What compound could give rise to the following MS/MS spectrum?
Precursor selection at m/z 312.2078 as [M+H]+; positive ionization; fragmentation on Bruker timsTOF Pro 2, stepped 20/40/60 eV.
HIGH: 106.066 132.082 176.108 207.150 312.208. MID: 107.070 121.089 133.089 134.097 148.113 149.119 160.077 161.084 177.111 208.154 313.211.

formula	C19H25N3O
groups	amide, pyridine
smiles	CCc1nc(C(C)C)ccc1C(=O)N(C)CCc1ccncc1
name	2-ethyl-N-methyl-6-(propan-2-yl)-N-[2-(pyridin-4-yl)ethyl]pyridine-3-carboxamide
